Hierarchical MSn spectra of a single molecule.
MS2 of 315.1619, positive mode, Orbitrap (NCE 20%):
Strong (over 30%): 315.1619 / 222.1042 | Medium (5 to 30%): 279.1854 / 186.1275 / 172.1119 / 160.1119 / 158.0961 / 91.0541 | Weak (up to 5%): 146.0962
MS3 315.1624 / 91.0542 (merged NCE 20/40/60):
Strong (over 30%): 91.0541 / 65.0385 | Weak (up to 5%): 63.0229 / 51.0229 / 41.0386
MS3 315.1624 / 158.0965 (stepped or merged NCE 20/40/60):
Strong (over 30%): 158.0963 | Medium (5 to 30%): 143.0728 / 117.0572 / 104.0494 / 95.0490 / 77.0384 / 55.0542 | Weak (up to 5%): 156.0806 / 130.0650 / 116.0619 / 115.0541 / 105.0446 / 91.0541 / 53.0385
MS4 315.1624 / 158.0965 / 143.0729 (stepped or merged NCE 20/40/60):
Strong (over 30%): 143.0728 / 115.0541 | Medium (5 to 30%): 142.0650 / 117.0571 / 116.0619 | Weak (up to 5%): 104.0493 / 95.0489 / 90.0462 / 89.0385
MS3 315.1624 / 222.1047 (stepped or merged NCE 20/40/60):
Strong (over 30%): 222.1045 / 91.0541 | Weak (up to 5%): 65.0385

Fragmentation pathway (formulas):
C19H24ClN2+, minus C12H17ClN2 gives C7H7+
C19H24ClN2+, minus C8H12ClN gives C11H12N+, minus CH3 gives C10H9N+
C19H24ClN2+, minus C6H7N gives C13H17ClN+
1. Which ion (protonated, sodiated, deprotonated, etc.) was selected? [M+H]+
2. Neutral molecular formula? C19H23ClN2
3. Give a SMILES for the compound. ClC1(CNc2ccccc2)CCN(Cc2ccccc2)CC1
